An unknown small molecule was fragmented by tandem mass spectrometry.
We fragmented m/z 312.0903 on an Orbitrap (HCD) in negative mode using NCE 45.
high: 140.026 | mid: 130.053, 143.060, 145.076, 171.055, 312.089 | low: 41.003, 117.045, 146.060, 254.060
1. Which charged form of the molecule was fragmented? [M-H]-
2. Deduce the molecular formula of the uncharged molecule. C17H16ClN3O
3. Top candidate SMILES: Cc1ccc(NC(=O)CCc2ccc3nc[nH]c3c2)cc1Cl
4. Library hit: 3-(1H-1,3-BENZODIAZOL-5-YL)-N-(3-CHLORO-4-METHYLPHENYL)PROPANAMIDE
